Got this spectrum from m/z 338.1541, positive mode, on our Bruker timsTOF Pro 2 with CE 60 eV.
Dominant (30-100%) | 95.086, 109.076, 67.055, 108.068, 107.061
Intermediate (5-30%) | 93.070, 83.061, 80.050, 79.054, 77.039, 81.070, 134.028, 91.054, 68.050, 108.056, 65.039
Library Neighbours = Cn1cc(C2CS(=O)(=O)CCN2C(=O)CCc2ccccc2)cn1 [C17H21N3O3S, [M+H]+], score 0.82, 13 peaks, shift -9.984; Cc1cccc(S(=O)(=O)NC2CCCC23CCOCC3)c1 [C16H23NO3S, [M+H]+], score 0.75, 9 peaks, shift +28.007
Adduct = [M+H]+
Formula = C16H23N3O3S
Fragments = 109.076 C6H9N2+, 108.068 C6H8N2+, 107.061 C6H7N2+, 95.086 C7H11+, 67.055 C5H7+
Smiles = Cn1cc(C2CS(=O)(=O)CCN2C(=O)CC2=CCCCC2)cn1
